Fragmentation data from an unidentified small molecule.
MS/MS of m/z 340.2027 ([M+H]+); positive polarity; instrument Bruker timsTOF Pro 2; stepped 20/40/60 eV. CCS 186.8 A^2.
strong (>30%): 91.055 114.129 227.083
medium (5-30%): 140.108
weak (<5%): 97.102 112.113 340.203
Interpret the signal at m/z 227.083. C13H11N2O2+. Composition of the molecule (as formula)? C20H25N3O2. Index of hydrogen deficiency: 10. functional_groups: urea; benzene ring; pyridine; piperidine. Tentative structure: N(C(=O)N1CCCCC1CC)c1cccn(Cc2ccccc2)c1=O.
